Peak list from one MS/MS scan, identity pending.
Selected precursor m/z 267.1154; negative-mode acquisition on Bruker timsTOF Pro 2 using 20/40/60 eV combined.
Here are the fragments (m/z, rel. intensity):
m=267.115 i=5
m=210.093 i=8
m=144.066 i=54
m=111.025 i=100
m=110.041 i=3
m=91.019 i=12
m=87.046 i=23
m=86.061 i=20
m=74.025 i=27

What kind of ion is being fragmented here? [M-H]-
Peak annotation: 144.066 C6H10NO3-; 111.025 C6H4FO-; 91.019 C6H3O-; 86.061 C4H8NO-; 74.025 C2H4NO2-
Propose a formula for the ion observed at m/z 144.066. C6H10NO3-
Identify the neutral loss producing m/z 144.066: C7H6FN
What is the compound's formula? C13H17FN2O3
double_bond_equivalents: 6
Translate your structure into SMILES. CC(C)(CNC(=O)COc1cccc(F)c1)C(N)=O
Compound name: 3-[2-(3-fluorophenoxy)acetamido]-2,2-dimethylpropanamide
